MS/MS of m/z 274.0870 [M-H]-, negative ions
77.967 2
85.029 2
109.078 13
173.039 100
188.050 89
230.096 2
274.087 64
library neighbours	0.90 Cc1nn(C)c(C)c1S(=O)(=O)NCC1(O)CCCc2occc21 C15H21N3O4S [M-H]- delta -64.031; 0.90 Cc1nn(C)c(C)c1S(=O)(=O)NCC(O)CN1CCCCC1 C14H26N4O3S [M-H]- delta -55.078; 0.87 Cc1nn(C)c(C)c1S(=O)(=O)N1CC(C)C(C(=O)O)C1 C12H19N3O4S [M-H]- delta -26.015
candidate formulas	C10H17N3O4S (+1.1 ppm), C16H12F3N (+7.6 ppm), C8H14FN7OS (-7.9 ppm); 35 CHNOPSFCl formulas within 10 ppm
formula	C10H17N3O4S
rdbe	4
smiles	CC(C)n1cc(S(=O)(=O)NC(C)(C)C(=O)O)cn1
instrument	Bruker timsTOF Pro 2
collision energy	20 eV
ccs	158.5
